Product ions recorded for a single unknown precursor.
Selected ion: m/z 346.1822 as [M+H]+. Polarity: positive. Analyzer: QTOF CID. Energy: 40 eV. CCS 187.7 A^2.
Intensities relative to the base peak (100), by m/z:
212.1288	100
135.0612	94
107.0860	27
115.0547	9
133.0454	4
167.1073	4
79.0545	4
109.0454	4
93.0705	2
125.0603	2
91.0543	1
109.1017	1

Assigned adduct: [M+H]+. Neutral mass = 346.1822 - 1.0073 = 345.1749 Da.
Entry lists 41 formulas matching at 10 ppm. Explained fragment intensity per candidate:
C17H25F2NO4 -0.7 ppm, 95%
C20H24FNO3 +2.6 ppm, 100%
C18H26F3NS +3.2 ppm, 98%
C14H25FN5O2P +5.6 ppm, 100%
C13H21F2N7O2 +7.1 ppm, 100%
Product-ion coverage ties C20H24FNO3 with C13H21F2N7O2; formula assigned as C20H24FNO3 (+2.6 ppm, RDBE 9).
Peak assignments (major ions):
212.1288 C11H18NO3+, loss of C9H7F
135.0612 C9H8F+, loss of C11H17NO3
133.0454 C9H6F+, loss of C11H19NO3
115.0547 C9H7+, loss of C11H18FNO3
109.0454 C7H6F+, loss of C13H19NO3; fluorobenzyl
107.0860 C8H11+, loss of C12H14FNO3
79.0545 C6H7+, loss of C14H18FNO3
Fragment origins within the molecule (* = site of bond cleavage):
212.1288 *NC(=O)C12CCC(C(=O)OC)(CC1)CC2
135.0612 *C1CCc2ccc(F)cc21
133.0454 *C1CCc2ccc(F)cc21
115.0547 *c1ccc2c(c1)C(*)CC2
The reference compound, COC(=O)C12CCC(C(=O)NC3CCc4ccc(F)cc43)(CC1)CC2, has the formula C20H24FNO3.
